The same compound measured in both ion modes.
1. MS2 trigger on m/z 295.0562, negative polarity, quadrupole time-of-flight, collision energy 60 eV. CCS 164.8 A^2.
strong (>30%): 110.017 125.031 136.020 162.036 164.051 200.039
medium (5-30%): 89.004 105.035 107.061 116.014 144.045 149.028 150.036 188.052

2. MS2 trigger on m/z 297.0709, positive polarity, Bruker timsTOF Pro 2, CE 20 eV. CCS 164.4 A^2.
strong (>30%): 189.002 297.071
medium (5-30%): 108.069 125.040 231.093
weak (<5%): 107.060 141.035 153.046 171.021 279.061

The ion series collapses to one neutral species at 296.0635 from 295.0562 as [M-H]-, 296.0636 from 297.0709 as [M+H]+.
Question: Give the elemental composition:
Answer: C13H13FN2O3S
Question: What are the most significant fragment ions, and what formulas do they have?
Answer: from the [M+H]+ precursor, 189.002 C7H6FO3S+; 125.040 C7H6FO+; 108.069 C6H8N2+
Question: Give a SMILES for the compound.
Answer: COc1cc(S(=O)(=O)Nc2ncccc2C)ccc1F
